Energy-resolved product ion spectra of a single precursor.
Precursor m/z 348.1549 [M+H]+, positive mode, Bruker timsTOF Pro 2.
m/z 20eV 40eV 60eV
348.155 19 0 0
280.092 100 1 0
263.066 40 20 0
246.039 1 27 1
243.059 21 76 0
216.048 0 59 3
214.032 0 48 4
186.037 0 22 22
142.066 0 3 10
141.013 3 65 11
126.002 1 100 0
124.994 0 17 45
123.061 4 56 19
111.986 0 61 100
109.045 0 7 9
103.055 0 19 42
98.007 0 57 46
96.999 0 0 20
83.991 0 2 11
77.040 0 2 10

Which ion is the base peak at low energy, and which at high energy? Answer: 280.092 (C13H15FN3OS+) and 111.986 (C4H2NOS+), respectively.
- What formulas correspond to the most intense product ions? 280.092 C13H15FN3OS+; 263.066 C13H12FN2OS+; 246.039 C13H9FNOS+; 243.059 C13H11N2OS+; 216.048 C12H10NOS+; 141.013 C5H5N2OS+; 126.002 C5H4NOS+; 124.994 C5H3NOS+
- Candidate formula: C18H22FN3OS
- Structure, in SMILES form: C1(N(CCc2ccc(F)cc2)C(=O)c2csc(CN)n2)CCCC1
